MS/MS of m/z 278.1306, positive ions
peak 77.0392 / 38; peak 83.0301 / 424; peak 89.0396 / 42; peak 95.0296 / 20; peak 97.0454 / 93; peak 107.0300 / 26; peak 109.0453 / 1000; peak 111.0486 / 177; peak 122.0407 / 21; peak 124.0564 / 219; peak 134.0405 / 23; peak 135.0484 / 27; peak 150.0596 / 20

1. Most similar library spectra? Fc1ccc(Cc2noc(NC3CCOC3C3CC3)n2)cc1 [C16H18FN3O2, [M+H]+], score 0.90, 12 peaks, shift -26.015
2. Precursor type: [M+H]+
3. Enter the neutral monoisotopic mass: 277.1227
4. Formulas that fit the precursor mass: C7H16FN9S (-0.1 ppm), C14H16FN3O2 (+2.4 ppm), C8H18F3N3O4 (-5.8 ppm), C7H13F2N9O (+8.0 ppm); 18 CHNOPSFCl formulas within 10 ppm
5. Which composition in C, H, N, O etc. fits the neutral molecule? C14H16FN3O2
6. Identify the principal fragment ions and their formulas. 109.0453 C7H6F+, 97.0454 C6H6F+
7. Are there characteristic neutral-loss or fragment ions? 109.0453 = fluorobenzyl
8. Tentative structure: Fc1ccc(Cc2noc(NCC3CCCO3)n2)cc1
9. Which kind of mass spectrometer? Bruker timsTOF Pro 2
10. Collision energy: 60 eV
11. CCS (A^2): 158.9
